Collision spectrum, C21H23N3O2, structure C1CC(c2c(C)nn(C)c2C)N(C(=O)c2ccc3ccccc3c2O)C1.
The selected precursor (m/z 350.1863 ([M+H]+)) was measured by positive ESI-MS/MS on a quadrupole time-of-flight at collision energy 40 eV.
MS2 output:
TALL (over 30%)	180.1499, 111.0919
MEDIUM (5 to 30%)	70.0657, 163.1232
SHORT (up to 5%)	171.0444, 151.1228, 150.1154
CCS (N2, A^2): 188.8
